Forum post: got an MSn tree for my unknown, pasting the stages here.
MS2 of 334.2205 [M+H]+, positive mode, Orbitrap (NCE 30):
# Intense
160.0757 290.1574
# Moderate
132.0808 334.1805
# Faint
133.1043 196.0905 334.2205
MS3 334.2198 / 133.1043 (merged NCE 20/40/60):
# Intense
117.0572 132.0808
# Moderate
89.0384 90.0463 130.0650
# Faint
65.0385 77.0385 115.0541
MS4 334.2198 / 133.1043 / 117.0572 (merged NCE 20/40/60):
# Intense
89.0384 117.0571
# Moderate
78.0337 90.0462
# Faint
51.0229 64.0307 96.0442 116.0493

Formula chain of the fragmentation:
C19H32NO2Si+, minus C13H15NO gives C6H17OSi+
From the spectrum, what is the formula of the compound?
C19H31NO2Si
Annotation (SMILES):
CC(C)[Si](OC1CCCC(=O)c2cccnc21)(C(C)C)C(C)C
